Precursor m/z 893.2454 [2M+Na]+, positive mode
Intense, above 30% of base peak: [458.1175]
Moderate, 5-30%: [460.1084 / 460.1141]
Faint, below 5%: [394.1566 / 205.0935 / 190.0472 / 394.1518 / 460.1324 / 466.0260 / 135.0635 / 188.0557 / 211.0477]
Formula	C20H25N3O4S2
Precursor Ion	C40H50N6NaO8S4+
Smiles	CC(=O)N1CCN(C(=O)C(C)S(=O)(=O)Cc2csc(Cc3ccccc3)n2)CC1
Instrument	Bruker timsTOF Pro 2
Collision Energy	60 eV
Ccs	278.2
